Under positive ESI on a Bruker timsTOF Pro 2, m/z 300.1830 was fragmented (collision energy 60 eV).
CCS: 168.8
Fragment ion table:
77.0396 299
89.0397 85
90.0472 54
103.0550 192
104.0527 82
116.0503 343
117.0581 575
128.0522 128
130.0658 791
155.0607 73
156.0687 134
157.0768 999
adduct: [M+H]+
neutral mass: 299.1746
precursor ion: C16H22N5O+
fragments: 157.0768 C10H9N2+; 156.0687 C10H8N2+; 155.0607 C10H7N2+; 77.0396 C6H5+
diagnostic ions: 77.0396 = phenyl
formula: C16H21N5O
rdbe: 9
groups: tertiary amine; urea; benzene ring; pyrazole
smiles: NC(=O)N1CCCN(Cc2ccn(-c3ccccc3)n2)CC1
